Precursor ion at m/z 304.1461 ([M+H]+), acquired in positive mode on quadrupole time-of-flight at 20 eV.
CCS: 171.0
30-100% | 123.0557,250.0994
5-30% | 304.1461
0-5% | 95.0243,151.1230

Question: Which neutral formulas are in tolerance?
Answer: C16H18FN3O2 (+1.7 ppm), C14H23FNO3P (-3.7 ppm), C15H23ClFNO2 (-4.3 ppm); 28 CHNOPSFCl formulas within 10 ppm
Question: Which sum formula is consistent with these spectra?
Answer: C16H18FN3O2
Question: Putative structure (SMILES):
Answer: CCn1cc(C(=O)Nc2ccc(F)cc2OCC2CC2)cn1
